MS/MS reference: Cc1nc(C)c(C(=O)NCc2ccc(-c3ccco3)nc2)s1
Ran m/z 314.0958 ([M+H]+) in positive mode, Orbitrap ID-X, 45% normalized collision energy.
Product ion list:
+++, > 30 %	140.016 / 158.060 / 314.096
++, 5–30 %	112.021 / 114.037 / 130.065 / 201.066
+, ≤ 5 %	70.995 / 159.068 / 173.071 / 175.086 / 296.085
